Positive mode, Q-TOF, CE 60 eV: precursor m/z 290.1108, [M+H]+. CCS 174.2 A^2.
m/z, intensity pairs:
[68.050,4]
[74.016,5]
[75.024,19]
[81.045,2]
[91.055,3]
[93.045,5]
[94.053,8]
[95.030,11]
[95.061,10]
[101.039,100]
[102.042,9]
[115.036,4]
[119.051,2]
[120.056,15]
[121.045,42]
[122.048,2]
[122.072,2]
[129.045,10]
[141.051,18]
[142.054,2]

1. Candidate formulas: C12H14F3N3O2 (-1.0 ppm), C15H13F2N3O (+3.0 ppm), C12H20ClN3OS (+6.8 ppm); 31 CHNOPSFCl formulas within 10 ppm
2. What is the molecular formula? C15H13F2N3O
3. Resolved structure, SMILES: CC(C(=O)N1Cc2cncnc2C1)c1ccc(F)cc1F
4. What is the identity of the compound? 2-(2,4-difluorophenyl)-1-{5H,6H,7H-pyrrolo[3,4-d]pyrimidin-6-yl}propan-1-one
